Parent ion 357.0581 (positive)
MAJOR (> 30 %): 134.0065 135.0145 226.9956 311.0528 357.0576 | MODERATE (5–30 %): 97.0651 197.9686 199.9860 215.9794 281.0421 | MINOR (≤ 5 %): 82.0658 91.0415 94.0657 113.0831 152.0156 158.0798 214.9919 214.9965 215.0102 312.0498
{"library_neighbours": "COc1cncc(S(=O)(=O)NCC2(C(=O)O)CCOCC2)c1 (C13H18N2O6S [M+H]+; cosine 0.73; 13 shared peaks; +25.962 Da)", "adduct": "[M+H]+", "candidate_formulas": "C14H16N2O5S2 (+2.1 ppm), C19H14Cl2N2O (+7.0 ppm), C18H14ClN2O2P (+7.5 ppm); 152 CHNOPSFCl formulas within 10 ppm", "formula": "C14H16N2O5S2", "smiles": "O=C(O)C1(CNS(=O)(=O)c2cnc3ccsc3c2)CCOCC1", "instrument": "Bruker timsTOF Pro 2", "collision_energy": "20/40/60 eV combined", "ccs": "179.9"}
